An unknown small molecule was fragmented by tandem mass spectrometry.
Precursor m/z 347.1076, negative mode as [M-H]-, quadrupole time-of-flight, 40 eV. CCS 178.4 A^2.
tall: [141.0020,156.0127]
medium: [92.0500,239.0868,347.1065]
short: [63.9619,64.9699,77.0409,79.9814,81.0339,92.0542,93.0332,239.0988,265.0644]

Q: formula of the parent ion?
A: C17H19N2O4S-
Q: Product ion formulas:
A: 265.0644 C12H13N2O3S-, 239.0868 C11H15N2O2S-, 156.0127 C6H6NO2S-, 141.0020 C6H5O2S-, 92.0500 C6H6N-, 81.0339 C5H5O-, 77.0409 C6H5-
Q: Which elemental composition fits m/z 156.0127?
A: C6H6NO2S-
Q: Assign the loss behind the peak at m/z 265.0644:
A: C5H6O
Q: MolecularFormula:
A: C17H20N2O4S
Q: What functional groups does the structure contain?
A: amide; sulfonamide; benzene ring; piperidine; furan
Q: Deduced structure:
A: C1CCC(NS(=O)(=O)c2ccccc2)CN1C(=O)c1occc1C
